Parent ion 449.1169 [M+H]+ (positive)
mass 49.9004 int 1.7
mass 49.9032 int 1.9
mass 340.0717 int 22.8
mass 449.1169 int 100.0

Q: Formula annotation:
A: C24H18ClFN4O2
Q: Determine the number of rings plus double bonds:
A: 17
Q: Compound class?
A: Diazanaphthalenes / Benzodiazines
Q: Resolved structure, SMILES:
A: C=CC(=O)Nc1ccc2ncnc(Nc3ccc(OCc4cccc(F)c4)c(Cl)c3)c2c1
Q: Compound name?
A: Allitinib
Q: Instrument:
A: Orbitrap ID-X
Q: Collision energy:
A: 20% (normalized)
